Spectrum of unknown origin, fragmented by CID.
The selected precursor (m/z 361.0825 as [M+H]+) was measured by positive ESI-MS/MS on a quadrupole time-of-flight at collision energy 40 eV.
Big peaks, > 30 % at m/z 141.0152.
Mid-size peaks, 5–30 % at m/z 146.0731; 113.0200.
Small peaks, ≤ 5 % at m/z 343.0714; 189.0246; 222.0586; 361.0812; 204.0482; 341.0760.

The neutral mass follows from [M+H]+ as 361.0825 - 1.0073 = 360.0752 Da.
Mass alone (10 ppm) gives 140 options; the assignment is C18H14F2N2O2S, error +2.3 ppm, RDBE 12.
Working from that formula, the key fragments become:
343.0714 C18H13F2N2OS+, loss of water (H2O)
141.0152 C7H3F2O+, loss of C11H12N2OS
113.0200 C6H3F2+, loss of C12H12N2O2S
The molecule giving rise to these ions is COc1ccc(-c2nc(NC(=O)c3ccc(F)cc3F)sc2C)cc1 (C18H14F2N2O2S).
